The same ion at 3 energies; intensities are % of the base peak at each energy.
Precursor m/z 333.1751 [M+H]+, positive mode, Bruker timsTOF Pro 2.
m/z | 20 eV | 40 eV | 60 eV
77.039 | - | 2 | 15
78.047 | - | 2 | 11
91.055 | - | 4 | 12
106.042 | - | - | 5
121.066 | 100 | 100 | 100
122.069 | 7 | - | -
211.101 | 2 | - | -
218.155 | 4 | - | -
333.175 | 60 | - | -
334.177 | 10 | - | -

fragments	121.066 C8H9O+; 91.055 C7H7+; 78.047 C6H6+; 77.039 C6H5+
formula	C17H24N4OS
smiles	c1cc(OC)ccc1CN1CCC(CNc2nnc(C)s2)CC1
